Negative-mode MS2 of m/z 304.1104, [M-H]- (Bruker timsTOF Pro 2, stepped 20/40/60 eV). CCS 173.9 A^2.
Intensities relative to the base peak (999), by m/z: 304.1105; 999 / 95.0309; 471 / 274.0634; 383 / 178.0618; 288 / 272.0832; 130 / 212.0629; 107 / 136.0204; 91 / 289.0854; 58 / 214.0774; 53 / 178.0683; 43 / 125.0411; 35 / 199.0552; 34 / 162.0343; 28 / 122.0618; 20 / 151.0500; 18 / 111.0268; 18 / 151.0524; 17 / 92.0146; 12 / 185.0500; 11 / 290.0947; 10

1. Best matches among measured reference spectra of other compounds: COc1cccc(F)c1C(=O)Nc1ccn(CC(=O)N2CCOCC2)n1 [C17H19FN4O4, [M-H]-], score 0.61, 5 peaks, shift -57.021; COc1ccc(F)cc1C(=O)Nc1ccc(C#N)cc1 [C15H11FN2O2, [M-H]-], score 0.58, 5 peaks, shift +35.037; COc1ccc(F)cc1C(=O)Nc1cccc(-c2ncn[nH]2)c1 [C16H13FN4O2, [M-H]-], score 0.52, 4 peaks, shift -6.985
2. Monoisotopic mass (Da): 305.1176
3. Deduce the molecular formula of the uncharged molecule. C15H16FN3O3
4. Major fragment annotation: 289.0854 C14H12FN3O3-, 274.0634 C13H9FN3O3-, 272.0832 C14H11FN3O2-, 214.0774 C12H9FN3-, 212.0629 C12H7FN3-, 178.0618 C8H8N3O2-, 125.0411 C7H6FO-, 95.0309 C6H4F-
5. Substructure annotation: ester; methoxy; benzene ring; aryl fluoride
6. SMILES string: COC(=O)c1ccc(NC(C)c2cc(F)ccc2OC)nn1
